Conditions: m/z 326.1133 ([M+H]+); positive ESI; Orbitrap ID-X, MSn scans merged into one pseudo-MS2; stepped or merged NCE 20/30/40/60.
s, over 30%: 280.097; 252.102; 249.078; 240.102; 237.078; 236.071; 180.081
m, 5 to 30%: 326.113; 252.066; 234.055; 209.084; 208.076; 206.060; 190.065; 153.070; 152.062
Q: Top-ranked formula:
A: C17H15N3O4
Q: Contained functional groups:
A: carboxylic acid, methoxy, benzene ring
Q: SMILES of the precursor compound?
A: COc1ccc(-n2nnc(C(=O)O)c2-c2ccccc2)cc1OC
